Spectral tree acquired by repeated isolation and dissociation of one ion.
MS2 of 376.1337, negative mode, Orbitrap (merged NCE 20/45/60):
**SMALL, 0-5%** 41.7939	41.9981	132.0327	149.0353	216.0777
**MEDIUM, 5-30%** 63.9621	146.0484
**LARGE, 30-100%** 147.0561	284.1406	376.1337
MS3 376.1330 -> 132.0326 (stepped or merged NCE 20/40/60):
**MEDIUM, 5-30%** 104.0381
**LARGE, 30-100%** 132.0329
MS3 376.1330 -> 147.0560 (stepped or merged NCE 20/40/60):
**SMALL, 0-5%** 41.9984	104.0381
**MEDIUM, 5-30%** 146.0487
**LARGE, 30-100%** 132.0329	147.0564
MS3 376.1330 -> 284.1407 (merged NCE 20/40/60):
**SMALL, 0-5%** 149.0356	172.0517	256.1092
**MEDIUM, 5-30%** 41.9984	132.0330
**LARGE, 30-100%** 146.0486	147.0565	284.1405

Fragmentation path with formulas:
C18H22N3O4S- -(C11H18NO3S)-> C7H4N2O-
C18H22N3O4S- -(C10H15NO3S)-> C8H7N2O-
C18H22N3O4S- -(C2H4O2S)-> C16H18N3O2-
1. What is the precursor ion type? [M-H]-
2. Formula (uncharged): C18H23N3O4S
3. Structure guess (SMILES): Cn1c(=O)[nH]c2ccc(C(=O)N3CCS(=O)(=O)C4(CCCCC4)C3)cc21
